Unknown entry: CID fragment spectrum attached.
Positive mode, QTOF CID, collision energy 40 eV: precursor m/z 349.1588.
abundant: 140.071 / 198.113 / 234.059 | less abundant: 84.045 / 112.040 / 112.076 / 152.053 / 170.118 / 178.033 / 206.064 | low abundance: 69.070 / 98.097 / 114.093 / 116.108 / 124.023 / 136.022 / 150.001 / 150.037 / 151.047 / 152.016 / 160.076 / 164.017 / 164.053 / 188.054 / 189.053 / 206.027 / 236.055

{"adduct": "[M+H]+", "neutral_mass": "348.1508", "formula": "C18H24N2O3S", "groups": "amide, thioether, benzene ring, morpholine", "smiles": "CC1CN(C(=O)CCC(=O)N2CCSc3ccccc32)C(C)CO1", "name": "1-(3,4-dihydro-2H-1,4-benzothiazin-4-yl)-4-(2,5-dimethylmorpholin-4-yl)butane-1,4-dione"}
